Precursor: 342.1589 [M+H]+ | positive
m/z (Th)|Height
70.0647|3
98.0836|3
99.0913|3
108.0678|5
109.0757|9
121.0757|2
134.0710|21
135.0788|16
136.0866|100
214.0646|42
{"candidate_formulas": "C13H25ClFN3O4 (-0.4 ppm), C15H16FN9 (+1.0 ppm), C14H23N5O3S (-1.6 ppm), C11H21F2N5O5 (+1.6 ppm), C15H24N3O4P (+3.5 ppm); 20 CHNOPSFCl formulas within 5 ppm", "formula": "C14H23N5O3S", "fragments": "214.0646 C8H12N3O2S+; 136.0866 C7H10N3+; 135.0788 C7H9N3+; 134.0710 C7H8N3+; 109.0757 C6H9N2+", "smiles": "CN1CCN(C(=O)C2c3cnn(C)c3CCN2S(C)(=O)=O)CC1", "instrument": "Orbitrap ID-X", "collision_energy": "NCE 60"}
